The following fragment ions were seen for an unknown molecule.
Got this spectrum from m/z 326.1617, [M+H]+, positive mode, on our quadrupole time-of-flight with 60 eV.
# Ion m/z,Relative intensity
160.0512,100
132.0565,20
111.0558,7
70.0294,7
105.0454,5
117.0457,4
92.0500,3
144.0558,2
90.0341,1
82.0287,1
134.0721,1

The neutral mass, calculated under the [M+H]+ assumption, is 326.1617 - 1.0073 = 325.1544 Da.
Within 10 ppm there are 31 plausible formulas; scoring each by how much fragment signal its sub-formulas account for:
C17H19N5O2 +1.7 ppm, 100%
C14H20FN5O3 -1.8 ppm, 100%
C15H24N3O3P -3.4 ppm, 100%
Equal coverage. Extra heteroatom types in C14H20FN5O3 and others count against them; C17H19N5O2 stands (+1.7 ppm, RDBE 11).
Given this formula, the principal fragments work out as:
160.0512 C8H6N3O+, loss of C9H14N2O
132.0565 C7H6N3+, loss of C10H14N2O2
117.0457 C7H5N2+, loss of C10H15N3O2
111.0558 C5H7N2O+, loss of C12H13N3O
Substructure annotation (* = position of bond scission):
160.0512 *C(=O)Nc1nc2ccccc2n1*
132.0565 *Nc1nc2ccccc2n1*
117.0457 *c1nc2ccccc2n1*
111.0558 *c1cc(OC)ncn1
Output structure COc1cc(C(=O)Nc2nc3ccccc3n2C(C)(C)C)ncn1, formula C17H19N5O2.
